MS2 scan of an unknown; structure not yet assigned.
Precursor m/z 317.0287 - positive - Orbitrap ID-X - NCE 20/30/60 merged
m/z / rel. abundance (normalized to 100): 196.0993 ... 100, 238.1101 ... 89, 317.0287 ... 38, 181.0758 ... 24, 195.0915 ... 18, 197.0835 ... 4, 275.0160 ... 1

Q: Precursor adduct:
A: [M+H]+
Q: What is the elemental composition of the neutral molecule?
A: C15H13BrN2O
Q: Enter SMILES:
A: CC(=O)Nc1ccc2c(c1)c1cc(Br)ccc1n2C
